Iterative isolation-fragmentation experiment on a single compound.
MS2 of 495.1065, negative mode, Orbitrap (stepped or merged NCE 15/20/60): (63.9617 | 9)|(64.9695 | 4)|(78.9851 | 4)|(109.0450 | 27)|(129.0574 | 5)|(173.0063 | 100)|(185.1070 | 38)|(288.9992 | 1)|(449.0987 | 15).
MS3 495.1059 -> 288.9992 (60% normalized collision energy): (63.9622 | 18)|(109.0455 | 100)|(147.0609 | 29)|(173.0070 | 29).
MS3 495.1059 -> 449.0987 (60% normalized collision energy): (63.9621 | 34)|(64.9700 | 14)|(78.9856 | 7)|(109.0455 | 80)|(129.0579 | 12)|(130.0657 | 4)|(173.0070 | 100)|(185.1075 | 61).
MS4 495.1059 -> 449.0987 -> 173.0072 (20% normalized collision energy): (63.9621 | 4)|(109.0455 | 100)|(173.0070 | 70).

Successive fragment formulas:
C22H24FN2O6S2- -(CH2O2)-> C21H22FN2O4S2- -(C14H16N2O2S)-> C7H6FO2S-
ADDUCT	[M+HCOO]-
FORMULA	C21H23FN2O4S2
SMILES	Cc1cc(S(=O)(=O)C2CS(=O)(=O)CC2NCCc2c[nH]c3ccccc23)ccc1F
